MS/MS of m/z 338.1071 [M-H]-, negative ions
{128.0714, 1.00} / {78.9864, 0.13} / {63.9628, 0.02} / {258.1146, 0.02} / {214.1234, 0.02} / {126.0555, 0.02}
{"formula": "C16H21NO5S", "fragments": "128.0714 C6H10NO2-, 78.9864 CH3O2S-", "groups": "carboxylic acid; amide; sulfone; benzene ring; piperidine", "smiles": "CS(=O)(=O)C(Cc1ccccc1)C(=O)N1CCC(C(=O)O)CC1", "instrument": "Bruker timsTOF Pro 2", "collision_energy": "40 eV", "ccs": "180.2"}
